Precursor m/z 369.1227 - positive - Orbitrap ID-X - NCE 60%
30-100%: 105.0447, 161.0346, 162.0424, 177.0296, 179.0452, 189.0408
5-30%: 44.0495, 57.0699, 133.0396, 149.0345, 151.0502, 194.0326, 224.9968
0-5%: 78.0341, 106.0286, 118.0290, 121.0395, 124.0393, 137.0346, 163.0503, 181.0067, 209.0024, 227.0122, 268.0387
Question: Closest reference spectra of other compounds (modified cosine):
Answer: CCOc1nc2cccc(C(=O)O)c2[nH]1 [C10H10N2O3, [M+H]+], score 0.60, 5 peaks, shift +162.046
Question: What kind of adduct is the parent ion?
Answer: [M+H]+
Question: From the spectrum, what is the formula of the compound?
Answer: C15H20N4O5S
Question: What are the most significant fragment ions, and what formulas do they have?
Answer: 162.0424 C8H6N2O2+, 161.0346 C8H5N2O2+, 133.0396 C7H5N2O+
Question: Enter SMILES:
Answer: CC(NS(=O)(=O)c1ccc2[nH]c(=O)c(=O)[nH]c2c1)C(=O)NC(C)(C)C
Question: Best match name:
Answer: N-tert-butyl-2-(2,3-dioxo-1,2,3,4-tetrahydroquinoxaline-6-sulfonamido)propanamide
